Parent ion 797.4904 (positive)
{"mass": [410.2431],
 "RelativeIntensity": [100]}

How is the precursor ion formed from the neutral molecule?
[2M+Na]+
So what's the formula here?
C22H33N3O3
Write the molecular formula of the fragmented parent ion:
C44H66N6NaO6+
Unsaturation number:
8
Instrument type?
Bruker timsTOF Pro 2
Which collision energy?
stepped 20/40/60 eV
CCS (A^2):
287.7
